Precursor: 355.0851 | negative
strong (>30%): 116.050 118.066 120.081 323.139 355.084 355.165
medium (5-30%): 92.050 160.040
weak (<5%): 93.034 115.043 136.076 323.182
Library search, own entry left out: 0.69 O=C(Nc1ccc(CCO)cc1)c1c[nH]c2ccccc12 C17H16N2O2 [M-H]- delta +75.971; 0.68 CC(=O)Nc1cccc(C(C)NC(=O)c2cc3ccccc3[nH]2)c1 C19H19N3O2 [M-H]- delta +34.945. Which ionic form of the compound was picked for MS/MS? [M-H]-. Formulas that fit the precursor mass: C19H17ClN2O3 (-1.1 ppm), C14H26Cl2N2S2 (+2.6 ppm), C20H12F4N2 (-3.6 ppm); 56 CHNOPSFCl formulas within 5 ppm. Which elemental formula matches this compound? C19H17ClN2O3. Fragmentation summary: 120.081 C8H10N-, 118.066 C8H8N-, 116.050 C8H6N-. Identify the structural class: Benzene and substituted derivatives / Anilides. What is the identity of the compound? Laquinimod. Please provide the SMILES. CCN(C(=O)c1c(O)c2c(Cl)cccc2n(C)c1=O)c1ccccc1. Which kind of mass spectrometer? Orbitrap ID-X, MSn scans merged into one pseudo-MS2. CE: merged NCE 20/40/45/60.
